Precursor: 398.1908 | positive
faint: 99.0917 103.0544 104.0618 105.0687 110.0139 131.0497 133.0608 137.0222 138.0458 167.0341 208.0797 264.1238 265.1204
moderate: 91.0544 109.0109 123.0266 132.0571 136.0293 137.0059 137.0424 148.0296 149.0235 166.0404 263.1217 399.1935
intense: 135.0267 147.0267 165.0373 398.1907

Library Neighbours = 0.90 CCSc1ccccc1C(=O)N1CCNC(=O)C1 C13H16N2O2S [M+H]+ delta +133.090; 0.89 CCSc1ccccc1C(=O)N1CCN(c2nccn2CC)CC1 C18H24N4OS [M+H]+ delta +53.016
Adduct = [M+H]+
Candidate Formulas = C22H27N3O2S (+2.8 ppm), C19H31ClF3NS (+4.4 ppm), C23H28NO3P (+7.2 ppm); 86 CHNOPSFCl formulas within 10 ppm
Formula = C22H27N3O2S
Fragments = 263.1217 C14H19N2OS+, 165.0373 C9H9OS+, 147.0267 C9H7S+, 137.0424 C8H9S+, 135.0267 C8H7S+
Diagnostic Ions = 91.0544 = benzyl/tropylium
Groups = amide; tertiary amine; thioether; benzene ring; piperazine
Smiles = CCSc1ccccc1C(=O)N1CCN(CC(=O)NCc2ccccc2)CC1
Instrument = Bruker timsTOF Pro 2
Collision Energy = 20/40/60 eV combined
Ccs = 205.1
